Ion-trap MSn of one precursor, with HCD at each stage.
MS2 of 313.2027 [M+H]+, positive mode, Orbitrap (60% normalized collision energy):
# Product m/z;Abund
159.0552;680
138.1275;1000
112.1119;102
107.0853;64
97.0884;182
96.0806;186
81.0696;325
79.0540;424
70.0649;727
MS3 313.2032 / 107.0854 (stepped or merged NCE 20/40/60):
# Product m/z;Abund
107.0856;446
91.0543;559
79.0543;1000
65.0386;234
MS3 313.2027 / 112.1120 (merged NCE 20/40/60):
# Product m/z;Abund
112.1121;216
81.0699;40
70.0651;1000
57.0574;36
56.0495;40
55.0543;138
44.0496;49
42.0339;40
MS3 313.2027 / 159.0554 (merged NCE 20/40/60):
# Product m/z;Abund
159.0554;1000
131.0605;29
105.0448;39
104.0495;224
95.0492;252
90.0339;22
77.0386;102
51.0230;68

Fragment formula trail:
C18H25N4O+, minus C10H14N4O gives C8H11+
C18H25N4O+, minus C11H11N3O gives C7H14N+
C18H25N4O+, minus C9H18N2 gives C9H7N2O+
formula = C18H24N4O
smiles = CN1C2CCCC1CC(NC(=O)c1nn(C)c3ccccc13)C2
name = granisetron
